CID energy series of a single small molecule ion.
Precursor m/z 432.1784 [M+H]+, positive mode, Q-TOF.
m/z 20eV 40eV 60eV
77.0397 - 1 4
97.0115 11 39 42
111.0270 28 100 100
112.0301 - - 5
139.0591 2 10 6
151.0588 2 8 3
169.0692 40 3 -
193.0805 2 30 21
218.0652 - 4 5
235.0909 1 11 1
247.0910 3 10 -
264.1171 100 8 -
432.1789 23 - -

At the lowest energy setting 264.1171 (C13H18N3OS+) is the base peak; at the highest, 111.0270 (C6H7S+) is.
Q: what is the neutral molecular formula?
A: C22H29N3O2S2
Q: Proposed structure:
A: c12sc(NC(=O)CCNC(c3cccs3)C(C)(C)CO)c(C#N)c1CCCCC2
